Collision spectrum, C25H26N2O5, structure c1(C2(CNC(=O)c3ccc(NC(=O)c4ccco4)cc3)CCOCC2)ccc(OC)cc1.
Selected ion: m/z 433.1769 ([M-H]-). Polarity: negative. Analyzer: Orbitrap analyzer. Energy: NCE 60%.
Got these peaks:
mid: 49.0079 | high: 67.0184, 92.0501, 122.0243, 173.0351, 175.0759, 185.0474, 241.0609
